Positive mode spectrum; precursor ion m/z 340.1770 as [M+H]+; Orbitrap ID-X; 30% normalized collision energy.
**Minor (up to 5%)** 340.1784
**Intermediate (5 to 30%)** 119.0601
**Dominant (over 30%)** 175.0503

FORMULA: C18H21N5O2
SMILES: Cn1cc(-c2ccc(C(=O)N3CCC(c4ccnn4C)CC3)o2)cn1
